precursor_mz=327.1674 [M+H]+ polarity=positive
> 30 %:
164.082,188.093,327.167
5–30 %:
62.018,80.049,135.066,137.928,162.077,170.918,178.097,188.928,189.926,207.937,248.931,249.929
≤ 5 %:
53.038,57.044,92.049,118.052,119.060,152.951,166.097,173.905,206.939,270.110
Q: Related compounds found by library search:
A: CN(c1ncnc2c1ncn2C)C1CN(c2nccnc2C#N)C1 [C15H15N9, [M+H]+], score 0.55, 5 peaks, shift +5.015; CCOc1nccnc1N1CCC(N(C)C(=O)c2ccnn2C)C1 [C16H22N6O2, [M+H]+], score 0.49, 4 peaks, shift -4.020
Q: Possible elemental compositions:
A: C11H23FN4O6 (-0.1 ppm), C15H18N8O (-0.7 ppm), C12H27N2O6P (-1.7 ppm); 20 CHNOPSFCl formulas within 5 ppm
Q: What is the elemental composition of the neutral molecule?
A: C15H18N8O
Q: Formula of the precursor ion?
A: C15H19N8O+
Q: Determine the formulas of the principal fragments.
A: 188.093 C9H10N5+; 178.097 C9H12N3O+; 164.082 C8H10N3O+; 162.077 C7H8N5+; 135.066 C6H7N4+
Q: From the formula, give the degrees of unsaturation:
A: 11
Q: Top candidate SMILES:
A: Cc1nnc2ccc(N3CC(N(C)c4nccn(C)c4=O)C3)nn12
Q: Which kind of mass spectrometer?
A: Orbitrap ID-X
Q: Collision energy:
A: NCE 20/30/60 merged
